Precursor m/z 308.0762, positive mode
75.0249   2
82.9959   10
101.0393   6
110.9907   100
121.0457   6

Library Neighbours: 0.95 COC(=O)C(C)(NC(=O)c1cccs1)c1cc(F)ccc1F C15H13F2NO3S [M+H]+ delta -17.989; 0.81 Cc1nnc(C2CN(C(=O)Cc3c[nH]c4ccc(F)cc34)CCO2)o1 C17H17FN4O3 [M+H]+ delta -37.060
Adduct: [M+H]+
Formula: C15H14FNO3S
Fragments: 121.0457 C8H6F+
Smiles: COC(=O)C(CNC(=O)c1cccs1)c1ccc(F)cc1
Instrument: Bruker timsTOF Pro 2
Collision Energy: 60 eV
Ccs: 165.3
